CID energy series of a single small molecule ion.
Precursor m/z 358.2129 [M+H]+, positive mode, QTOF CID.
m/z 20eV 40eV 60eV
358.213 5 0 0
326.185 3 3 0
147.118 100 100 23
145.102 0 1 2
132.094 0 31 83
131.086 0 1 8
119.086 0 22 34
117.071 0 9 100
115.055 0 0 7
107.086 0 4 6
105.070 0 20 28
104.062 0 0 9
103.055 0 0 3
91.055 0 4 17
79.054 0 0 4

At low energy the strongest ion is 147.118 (C11H15+), but at high energy 117.071 (C9H9+) outgrows it.
Peak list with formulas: 147.118 C11H15+, 132.094 C10H12+, 119.086 C9H11+, 117.071 C9H9+, 105.070 C8H9+, 91.055 C7H7+
Anyone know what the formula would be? C20H27N3O3
Top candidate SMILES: COCCn1nc(C(=O)N(C)Cc2ccc(C(C)(C)C)cc2)ccc1=O
